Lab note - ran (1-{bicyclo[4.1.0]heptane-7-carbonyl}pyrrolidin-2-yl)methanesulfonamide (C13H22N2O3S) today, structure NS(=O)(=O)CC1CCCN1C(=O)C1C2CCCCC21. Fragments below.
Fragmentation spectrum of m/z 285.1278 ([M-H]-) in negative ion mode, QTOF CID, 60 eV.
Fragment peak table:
[63.963,"0.17" <O2S-> | 78.974,"1.00" <HNO2S-> | 79.982,"0.27" <H2NO2S-> | 93.997,"0.15" <CH4NO2S->]
Ion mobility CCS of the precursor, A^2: 168.7
